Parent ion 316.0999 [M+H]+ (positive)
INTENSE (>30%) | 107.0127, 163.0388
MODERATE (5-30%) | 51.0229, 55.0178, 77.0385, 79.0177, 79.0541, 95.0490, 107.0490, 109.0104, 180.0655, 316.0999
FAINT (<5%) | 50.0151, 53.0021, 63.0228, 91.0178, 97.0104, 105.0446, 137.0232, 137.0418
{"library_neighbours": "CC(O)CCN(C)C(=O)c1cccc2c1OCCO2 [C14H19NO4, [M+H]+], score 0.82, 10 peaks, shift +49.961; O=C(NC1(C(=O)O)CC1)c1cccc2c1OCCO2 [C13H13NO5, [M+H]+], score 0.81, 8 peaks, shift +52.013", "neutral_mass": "315.0929", "formula": "C17H17NO3S", "fragments": "163.0388 C9H7O3+; 107.0127 C6H3O2+; 79.0541 C6H7+", "smiles": "O=C(NCC1(c2ccsc2)CC1)c1cccc2c1OCCO2", "instrument": "Orbitrap ID-X, MSn scans merged into one pseudo-MS2", "collision_energy": "NCE 20/30/40/60 merged"}
